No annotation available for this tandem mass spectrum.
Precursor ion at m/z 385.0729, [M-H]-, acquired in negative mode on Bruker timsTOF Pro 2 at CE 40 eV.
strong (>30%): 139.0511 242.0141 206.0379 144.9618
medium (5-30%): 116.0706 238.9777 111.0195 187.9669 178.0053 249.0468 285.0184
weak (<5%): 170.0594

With [M-H]- as the ion type, we get M = 385.0729 + 1.0073 = 386.0802.
formula_candidates=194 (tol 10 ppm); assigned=C17H20Cl2N2O4; error=+0.4 ppm; rdbe=8
Product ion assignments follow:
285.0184 C12H11Cl2N2O2-, loss of C5H8O2
242.0141 C11H10Cl2NO-, loss of C6H9NO3
238.9777 C10H5Cl2N2O-, loss of C7H14O3
206.0379 C11H9ClNO-, loss of C6H10ClNO3
187.9669 C7H4Cl2NO-, loss of C10H15NO3
178.0053 C9H5ClNO-, loss of C8H14ClNO3
144.9618 C6H3Cl2-, loss of C11H16N2O4
139.0511 C6H7N2O2-, loss of C11H12Cl2O2
116.0706 C5H10NO2-, loss of C12H9Cl2NO2
Fragmentation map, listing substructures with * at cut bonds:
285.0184 *NC(=O)C1CCCN1C(=O)c1cc(Cl)cc(Cl)c1
242.0141 *C1CCCN1C(=O)c1cc(Cl)cc(Cl)c1
187.9669 *N(*)C(=O)c1cc(Cl)cc(Cl)c1
144.9618 *c1cc(Cl)cc(Cl)c1
Verdict: CCC(CNC(=O)C1CCCN1C(=O)c1cc(Cl)cc(Cl)c1)C(=O)O (formula C17H20Cl2N2O4).
